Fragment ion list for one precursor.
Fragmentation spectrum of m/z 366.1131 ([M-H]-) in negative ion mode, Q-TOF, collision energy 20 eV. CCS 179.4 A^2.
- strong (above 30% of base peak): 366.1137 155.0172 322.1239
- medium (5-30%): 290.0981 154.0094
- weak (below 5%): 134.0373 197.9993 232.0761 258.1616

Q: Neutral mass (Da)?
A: 367.1202
Q: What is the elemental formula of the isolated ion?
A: C16H20N3O5S-
Q: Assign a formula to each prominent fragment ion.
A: 322.1239 C15H20N3O3S-; 290.0981 C14H16N3O2S-; 155.0172 C7H7O2S-; 154.0094 C5H4N3OS-
Q: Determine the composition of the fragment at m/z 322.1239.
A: C15H20N3O3S-
Q: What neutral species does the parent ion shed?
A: CO2 (carbon dioxide) to 322.1239
Q: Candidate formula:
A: C16H21N3O5S
Q: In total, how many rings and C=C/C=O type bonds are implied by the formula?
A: 8
Q: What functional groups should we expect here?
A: carboxylic acid; methoxy; sulfonamide; benzene ring; pyrazole
Q: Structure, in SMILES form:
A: COCCn1nc(C)c(NS(=O)(=O)c2ccc(C(=O)O)cc2C)c1C
